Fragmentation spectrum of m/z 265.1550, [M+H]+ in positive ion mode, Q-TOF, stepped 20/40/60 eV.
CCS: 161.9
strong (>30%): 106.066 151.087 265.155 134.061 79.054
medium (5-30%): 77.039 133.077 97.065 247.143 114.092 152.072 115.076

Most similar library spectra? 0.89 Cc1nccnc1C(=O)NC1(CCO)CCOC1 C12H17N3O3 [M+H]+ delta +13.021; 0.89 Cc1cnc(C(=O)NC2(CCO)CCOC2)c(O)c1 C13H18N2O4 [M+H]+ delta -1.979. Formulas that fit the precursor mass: C14H20N2O3 (+1.3 ppm), C11H21FN2O4 (-3.1 ppm), C13H25ClO3 (-5.7 ppm); 12 CHNOPSFCl formulas within 10 ppm. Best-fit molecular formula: C14H20N2O3. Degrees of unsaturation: 6. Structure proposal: Cc1ccc(C(=O)NC2(CCO)CCOC2)nc1C.
